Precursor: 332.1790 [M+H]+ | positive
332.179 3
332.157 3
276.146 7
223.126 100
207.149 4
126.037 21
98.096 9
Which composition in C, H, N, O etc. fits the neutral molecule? C18H25N3OS. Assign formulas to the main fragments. 223.126 C12H19N2S+, 126.037 C6H8NS+, 98.096 C6H12N+. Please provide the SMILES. Cc1cc(OCC2CCCN(Cc3sc(C)nc3C)C2)ccn1. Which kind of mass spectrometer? Orbitrap ID-X. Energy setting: NCE 20.
